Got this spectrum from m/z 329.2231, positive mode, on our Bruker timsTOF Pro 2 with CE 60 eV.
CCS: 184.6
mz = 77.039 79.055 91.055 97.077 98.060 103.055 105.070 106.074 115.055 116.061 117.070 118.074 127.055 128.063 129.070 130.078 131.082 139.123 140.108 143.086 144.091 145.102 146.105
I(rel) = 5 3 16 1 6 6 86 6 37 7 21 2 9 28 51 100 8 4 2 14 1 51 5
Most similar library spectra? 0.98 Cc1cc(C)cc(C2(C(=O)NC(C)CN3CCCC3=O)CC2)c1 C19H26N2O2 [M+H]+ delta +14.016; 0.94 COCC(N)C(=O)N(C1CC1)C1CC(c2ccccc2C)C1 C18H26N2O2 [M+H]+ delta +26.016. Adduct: [M+H]+. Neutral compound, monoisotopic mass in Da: 328.2151. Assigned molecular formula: C20H28N2O2. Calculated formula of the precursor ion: C20H29N2O2+. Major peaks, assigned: 145.102 C11H13+; 130.078 C10H10+; 129.070 C10H9+; 115.055 C9H7+; 105.070 C8H9+. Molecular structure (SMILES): Cc1cc(C)cc(C2(C(=O)NCC(C)CN3CCCC3=O)CC2)c1.
